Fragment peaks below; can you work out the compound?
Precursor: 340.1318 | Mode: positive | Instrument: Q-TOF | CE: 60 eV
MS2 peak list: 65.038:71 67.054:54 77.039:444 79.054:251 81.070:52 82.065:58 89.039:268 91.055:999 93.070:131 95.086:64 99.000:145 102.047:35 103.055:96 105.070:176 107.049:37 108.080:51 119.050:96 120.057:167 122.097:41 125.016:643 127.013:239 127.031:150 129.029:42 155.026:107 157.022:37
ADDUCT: [M+H]+
PRECURSOR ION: C17H23ClNO4+
FRAGMENTS: 127.031 C7H8Cl+, 125.016 C7H6Cl+, 105.070 C8H9+, 99.000 C5H4Cl+, 91.055 C7H7+, 89.039 C7H5+, 79.054 C6H7+, 77.039 C6H5+
DIAGNOSTIC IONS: 125.016 = chlorobenzyl; 77.039 = phenyl
FORMULA: C17H22ClNO4
RDBE: 7
SMILES: C1CC2(CCO1)C(O)CC2NC(=O)COc1cc(C)ccc1Cl
